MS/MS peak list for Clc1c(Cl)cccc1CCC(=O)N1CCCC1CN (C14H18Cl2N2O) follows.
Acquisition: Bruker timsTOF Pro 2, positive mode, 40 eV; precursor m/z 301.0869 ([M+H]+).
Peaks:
|Ion m/z|abundance (%)|Annotation|
|:-:|:-:|:-:|
|84.0810|97|C5H10N+|
|101.0386|2|C8H5+|
|101.1076|3|C5H13N2+|
|102.0467|7|C8H6+|
|137.0157|30|C8H6Cl+|
|158.9773|18|C7H5Cl2+|
|172.9924|100|C8H7Cl2+|
|200.9875|3|C9H7Cl2O+|
|218.0137|4|C9H10Cl2NO+|
|284.0620|31|C14H16Cl2NO+|
